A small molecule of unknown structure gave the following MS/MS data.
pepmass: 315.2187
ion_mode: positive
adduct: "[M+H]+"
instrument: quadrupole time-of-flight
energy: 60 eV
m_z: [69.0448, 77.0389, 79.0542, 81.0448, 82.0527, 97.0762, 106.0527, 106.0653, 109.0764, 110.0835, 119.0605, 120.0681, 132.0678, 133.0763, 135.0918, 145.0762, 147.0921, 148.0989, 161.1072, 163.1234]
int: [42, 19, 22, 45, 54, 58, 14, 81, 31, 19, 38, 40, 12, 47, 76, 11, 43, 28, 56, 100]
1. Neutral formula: C18H26N4O
2. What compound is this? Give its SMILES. CCn1ccnc1C(NCc1cccnc1C)C1CCOCC1
